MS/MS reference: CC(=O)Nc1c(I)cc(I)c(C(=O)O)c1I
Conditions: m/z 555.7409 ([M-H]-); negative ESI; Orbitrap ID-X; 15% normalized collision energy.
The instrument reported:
- major [30-100%]: 126.9042
- moderate [5-30%]: 383.8373 [C8H4I2NO-]
- minor [0-5%]: 469.7393 [C6H3I3N-]
